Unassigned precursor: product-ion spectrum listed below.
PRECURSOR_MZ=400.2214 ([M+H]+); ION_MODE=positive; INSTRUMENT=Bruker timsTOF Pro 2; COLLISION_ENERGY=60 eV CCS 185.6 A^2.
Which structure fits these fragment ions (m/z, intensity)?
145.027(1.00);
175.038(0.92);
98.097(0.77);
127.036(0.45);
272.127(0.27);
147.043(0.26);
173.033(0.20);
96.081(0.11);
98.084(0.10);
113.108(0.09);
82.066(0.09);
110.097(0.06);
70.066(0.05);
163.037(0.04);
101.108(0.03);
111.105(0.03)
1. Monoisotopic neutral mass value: 399.2134
2. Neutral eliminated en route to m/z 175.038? C12H23N3O
3. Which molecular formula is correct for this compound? C20H28F3N3O2
4. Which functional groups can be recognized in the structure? amide, tertiary amine, benzene ring, piperidine, piperazine, trifluoromethyl
5. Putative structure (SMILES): CN1CCN(CC2CCN(C(=O)COc3cccc(C(F)(F)F)c3)CC2)CC1
6. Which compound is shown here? 1-{4-[(4-methylpiperazin-1-yl)methyl]piperidin-1-yl}-2-[3-(trifluoromethyl)phenoxy]ethan-1-one
